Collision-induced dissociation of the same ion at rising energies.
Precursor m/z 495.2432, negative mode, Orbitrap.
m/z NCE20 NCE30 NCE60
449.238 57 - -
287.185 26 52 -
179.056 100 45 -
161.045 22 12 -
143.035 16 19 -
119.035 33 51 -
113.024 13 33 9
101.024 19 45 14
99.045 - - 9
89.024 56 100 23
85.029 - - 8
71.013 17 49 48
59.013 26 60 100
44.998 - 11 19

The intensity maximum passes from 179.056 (C6H11O6-) at low energy to 59.013 (C2H3O2-) at high energy.
Q: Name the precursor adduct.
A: [M+HCOO]-
Q: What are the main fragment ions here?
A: 449.238 C21H37O10-; 287.185 C15H27O5-; 179.056 C6H11O6-; 161.045 C6H9O5-; 143.035 C6H7O4-; 119.035 C4H7O4-; 113.024 C5H5O3-; 101.024 C4H5O3-
Q: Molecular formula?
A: C21H38O10
Q: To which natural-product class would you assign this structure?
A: Terpenoids > Sesquiterpenoids
Q: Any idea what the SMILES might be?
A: CC(C)(O)C1CCC2(CO)C(O)CCC(C)(O)C2C1OC1OC(CO)C(O)C(O)C1O
Q: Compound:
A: Dictamnoside D
